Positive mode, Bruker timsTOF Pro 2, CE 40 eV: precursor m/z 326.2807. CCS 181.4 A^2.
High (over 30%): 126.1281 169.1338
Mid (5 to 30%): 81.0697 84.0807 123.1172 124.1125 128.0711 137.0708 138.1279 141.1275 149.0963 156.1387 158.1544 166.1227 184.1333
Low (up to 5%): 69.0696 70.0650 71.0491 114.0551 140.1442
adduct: [M+H]+
formula: C18H35N3O2
groups: alcohol, tertiary amine, urea, piperidine, pyrrolidine
smiles: CCCN1CCC(NC(=O)N2CCCC2(CO)CC(C)C)CC1
